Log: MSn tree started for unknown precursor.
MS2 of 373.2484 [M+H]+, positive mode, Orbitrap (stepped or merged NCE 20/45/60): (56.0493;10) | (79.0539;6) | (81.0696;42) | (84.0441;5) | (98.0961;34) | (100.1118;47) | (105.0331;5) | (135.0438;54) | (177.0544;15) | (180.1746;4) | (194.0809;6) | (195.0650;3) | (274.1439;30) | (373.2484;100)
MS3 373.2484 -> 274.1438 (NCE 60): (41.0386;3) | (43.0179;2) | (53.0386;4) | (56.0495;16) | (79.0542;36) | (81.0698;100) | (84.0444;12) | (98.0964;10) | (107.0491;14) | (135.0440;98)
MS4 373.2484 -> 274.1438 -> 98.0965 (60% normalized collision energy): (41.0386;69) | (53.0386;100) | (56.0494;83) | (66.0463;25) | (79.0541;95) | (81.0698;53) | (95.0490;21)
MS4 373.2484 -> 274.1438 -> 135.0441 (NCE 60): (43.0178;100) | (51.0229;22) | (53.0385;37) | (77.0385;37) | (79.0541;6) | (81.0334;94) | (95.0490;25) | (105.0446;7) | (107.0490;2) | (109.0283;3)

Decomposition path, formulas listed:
C22H33N2O3+ -(C6H13N)-> C16H20NO3+ -(C10H8O3)-> C6H12N+
C22H33N2O3+ -(C6H13N)-> C16H20NO3+ -(C8H13NO)-> C8H7O2+
formula: C22H32N2O3
smiles: C1(NC(=O)CC2COc3ccccc3O2)CCC(N2CCC(C)CC2)CC1
